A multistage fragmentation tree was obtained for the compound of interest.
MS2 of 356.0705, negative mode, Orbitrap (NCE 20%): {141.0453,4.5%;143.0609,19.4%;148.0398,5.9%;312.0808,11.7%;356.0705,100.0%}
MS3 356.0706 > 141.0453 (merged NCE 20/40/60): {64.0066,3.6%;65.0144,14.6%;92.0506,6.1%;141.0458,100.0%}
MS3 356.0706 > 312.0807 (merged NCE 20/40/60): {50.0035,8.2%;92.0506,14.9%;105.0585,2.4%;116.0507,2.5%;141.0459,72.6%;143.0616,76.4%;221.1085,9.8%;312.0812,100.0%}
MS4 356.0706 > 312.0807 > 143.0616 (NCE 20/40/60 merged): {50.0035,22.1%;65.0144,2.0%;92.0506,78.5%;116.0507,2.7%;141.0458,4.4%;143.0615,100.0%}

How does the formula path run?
C17H14N3O4S- -(C8H9NO4S)-> C9H5N2-
C17H14N3O4S- -(CO2)-> C16H14N3O2S- -(C7H7NO2S)-> C9H7N2-
{"adduct": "[M-H]-", "formula": "C17H15N3O4S", "smiles": "Cc1cc(NS(=O)(=O)c2cnn(-c3ccccc3)c2)cc(C(=O)O)c1"}
